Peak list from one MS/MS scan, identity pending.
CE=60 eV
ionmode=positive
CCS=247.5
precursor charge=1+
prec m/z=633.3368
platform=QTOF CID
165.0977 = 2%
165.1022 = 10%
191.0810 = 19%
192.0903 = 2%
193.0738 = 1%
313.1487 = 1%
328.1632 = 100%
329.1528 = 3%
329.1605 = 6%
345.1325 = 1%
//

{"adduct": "[2M+Na]+", "precursor_ion": "C32H46N6NaO6+", "formula": "C16H23N3O3", "rdbe": "7", "groups": "lactam, methoxy, urea, benzene ring", "smiles": "COc1ccccc1CNC(=O)NCCCN1CCCC1=O", "name": "1-[(2-methoxyphenyl)methyl]-3-[3-(2-oxopyrrolidin-1-yl)propyl]urea"}
